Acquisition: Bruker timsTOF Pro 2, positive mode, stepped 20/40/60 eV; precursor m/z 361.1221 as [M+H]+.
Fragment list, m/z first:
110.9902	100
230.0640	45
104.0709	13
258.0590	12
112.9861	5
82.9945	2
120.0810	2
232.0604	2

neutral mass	360.1144
candidate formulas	C10H19ClF6N4O (-0.9 ppm), C18H20N2O4S (+1.2 ppm), C19H16N6S (-2.5 ppm), C13H18F2N6O2S (-8.8 ppm); 107 CHNOPSFCl formulas within 10 ppm
formula	C18H20N2O4S
fragments	258.0590 C14H12NO2S+; 230.0640 C13H12NOS+; 110.9902 C5H3OS+; 104.0709 C4H10NO2+
diagnostic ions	120.0810 = phenylalanine immonium
smiles	CC(CC(=O)O)NC(=O)C(Cc1ccccc1)NC(=O)c1cccs1
